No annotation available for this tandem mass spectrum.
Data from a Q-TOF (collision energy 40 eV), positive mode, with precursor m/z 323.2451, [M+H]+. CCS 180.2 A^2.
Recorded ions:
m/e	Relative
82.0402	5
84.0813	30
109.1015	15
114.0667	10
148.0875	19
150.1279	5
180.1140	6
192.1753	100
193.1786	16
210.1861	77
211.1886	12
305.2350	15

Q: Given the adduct [M+H]+, what is the neutral mass? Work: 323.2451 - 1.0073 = 322.2378 Da.
A 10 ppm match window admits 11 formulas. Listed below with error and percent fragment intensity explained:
C17H30N4O2 +2.9 ppm, 91%
C10H27FN10O +7.7 ppm, 55%
C22H30N2 -9.5 ppm, 48%
C17H30N4O2 (+2.9 ppm, RDBE 5) gives the best fit to the product ions.
Which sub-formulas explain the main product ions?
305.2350 C17H29N4O+, loss of water (H2O)
210.1861 C13H24NO+, loss of C4H7N3O
192.1753 C13H22N+, loss of C4H9N3O2
148.0875 C8H10N3+, loss of C9H21NO2
114.0667 C4H8N3O+, loss of C13H23NO
109.1015 C8H13+, loss of C9H18N4O2
84.0813 C5H10N+, loss of C12H21N3O2; tetrahydropyridinium (piperidine type)
Bond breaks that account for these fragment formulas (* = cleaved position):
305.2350 *C1(CN2CCCCC2c2nc(COC)n[nH]2)CCC(C)CC1
210.1861 *C1CCCCN1CC1(O)CCC(C)CC1
192.1753 *C1CCCCN1CC1(*)CCC(C)CC1
114.0667 *c1nc(COC)n[nH]1
Here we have 1-({2-[3-(methoxymethyl)-1H-1,2,4-triazol-5-yl]piperidin-1-yl}methyl)-4-methylcyclohexan-1-ol, C17H30N4O2, whose SMILES is C(OC)c1n[nH]c(C2CCCCN2CC2(O)CCC(C)CC2)n1.
